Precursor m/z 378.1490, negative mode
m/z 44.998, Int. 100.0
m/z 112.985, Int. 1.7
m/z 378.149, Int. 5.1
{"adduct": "[M+HCOO]-", "formula": "C17H23N3O2S", "smiles": "NC(=O)NCC1CCCN(C(=O)C2CCSc3ccccc32)C1", "instrument": "Orbitrap ID-X", "collision_energy": "NCE 15%"}
